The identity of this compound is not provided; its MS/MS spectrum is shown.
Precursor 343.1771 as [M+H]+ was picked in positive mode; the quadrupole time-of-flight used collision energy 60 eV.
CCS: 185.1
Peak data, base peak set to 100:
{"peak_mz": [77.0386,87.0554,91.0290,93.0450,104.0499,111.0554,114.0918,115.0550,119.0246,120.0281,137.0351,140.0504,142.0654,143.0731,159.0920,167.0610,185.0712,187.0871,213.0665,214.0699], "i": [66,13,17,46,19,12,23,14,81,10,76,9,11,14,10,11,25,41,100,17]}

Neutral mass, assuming [M+H]+: 343.1771 - 1.0073 = 342.1698 Da.
For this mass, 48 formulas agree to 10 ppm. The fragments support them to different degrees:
C11H22N10OS -0.2 ppm, 88%
C18H22N4O3 +1.8 ppm, 97%
C11H19FN10O2 +6.4 ppm, 91%
On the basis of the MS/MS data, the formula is C18H22N4O3 (+1.8 ppm; 10 rings and double bonds).
Formulas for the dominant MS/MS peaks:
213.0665 C12H9N2O2+, loss of C6H14N2O
187.0871 C11H11N2O+, loss of C7H12N2O2
185.0712 C11H9N2O+, loss of C7H14N2O2
137.0351 C6H5N2O2+, loss of C12H18N2O
119.0246 C6H3N2O+, loss of C12H20N2O2
93.0450 C5H5N2+, loss of C13H18N2O3
77.0386 C6H5+, loss of C12H18N4O3; phenyl
Candidate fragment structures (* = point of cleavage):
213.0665 *C(=O)Nc1ccnc(Oc2ccccc2)c1
187.0871 *Nc1ccnc(Oc2ccccc2)c1
185.0712 *Nc1ccnc(Oc2ccccc2)c1
137.0351 *Oc1cc(NC(*)=O)ccn1
Structure: CC(C)C(=O)NCCNC(=O)Nc1ccnc(Oc2ccccc2)c1 (C18H22N4O3).
